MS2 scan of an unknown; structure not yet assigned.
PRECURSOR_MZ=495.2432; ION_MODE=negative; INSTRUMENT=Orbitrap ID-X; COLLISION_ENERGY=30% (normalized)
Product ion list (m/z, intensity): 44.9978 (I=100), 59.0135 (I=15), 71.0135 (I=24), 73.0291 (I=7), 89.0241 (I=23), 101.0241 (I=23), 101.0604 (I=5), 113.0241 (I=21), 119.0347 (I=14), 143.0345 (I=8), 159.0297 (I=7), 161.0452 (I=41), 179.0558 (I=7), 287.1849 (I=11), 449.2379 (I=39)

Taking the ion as [M+HCOO]-, the neutral mass is 495.2432 - 44.9982 = 450.2450 Da.
62 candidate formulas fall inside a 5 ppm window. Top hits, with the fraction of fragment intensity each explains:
C22H39FO6S -0.3 ppm, 100%
C18H30N10O4 -0.3 ppm, 100%
C21H38O10 -3.3 ppm, 100%
Result: C21H38O10 (-3.3 ppm, RDBE 3). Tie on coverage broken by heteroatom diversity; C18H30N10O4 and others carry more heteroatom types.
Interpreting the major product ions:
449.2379 C21H37O10-, loss of formic acid from the adduct (CH2O2)
161.0452 C6H9O5-, loss of C16H30O7
119.0347 C4H7O4-, loss of C18H32O8
113.0241 C5H5O3-, loss of C17H34O9; hexuronic-acid or hexose ring fragment
101.0241 C4H5O3-, loss of C18H34O9
89.0241 C3H5O3-, loss of C19H34O9
71.0135 C3H3O2-, loss of C19H36O10
59.0135 C2H3O2-, loss of C20H36O10; acetate or sugar cross-ring ion
44.9978 CHO2-, loss of C21H38O10
Proposed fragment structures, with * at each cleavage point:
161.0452 *C1OC(CO)C(O)C(O)C1O
119.0347 *OC(CO)C(O)C(*)O
101.0241 *C(O)C(O)C(*)CO
The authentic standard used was Atractyloside B, C21H38O10, SMILES CC(C)(OC1OC(CO)C(O)C(O)C1O)C1CCC(O)(CO)C2CC(O)C(C)(O)C2C1.
Which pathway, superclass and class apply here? Terpenoids / Sesquiterpenoids
Family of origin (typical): Asteraceae
